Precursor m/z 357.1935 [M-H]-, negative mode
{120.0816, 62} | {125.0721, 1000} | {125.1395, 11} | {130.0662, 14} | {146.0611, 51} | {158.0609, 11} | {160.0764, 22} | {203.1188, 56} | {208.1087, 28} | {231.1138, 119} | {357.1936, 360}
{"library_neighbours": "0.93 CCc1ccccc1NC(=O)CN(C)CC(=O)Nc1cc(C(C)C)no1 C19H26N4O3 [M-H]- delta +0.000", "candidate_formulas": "C18H34Cl2F2 (+0.6 ppm), C19H26N4O3 (+0.8 ppm), C14H29F3N4OS (-1.8 ppm), C15H32ClFN2O4 (-7.5 ppm); 45 CHNOPSFCl formulas within 10 ppm", "formula": "C19H26N4O3", "precursor_ion": "C19H25N4O3-", "fragments": "231.1138 C13H15N2O2-, 203.1188 C12H15N2O-, 146.0611 C9H8NO-, 125.0721 C6H9N2O-, 120.0816 C8H10N-", "smiles": "Cc1cccc(NC(=O)CN(C)CC(=O)Nc2cc(C(C)C)no2)c1C", "instrument": "Bruker timsTOF Pro 2", "collision_energy": "stepped 20/40/60 eV", "ccs": "194.4"}
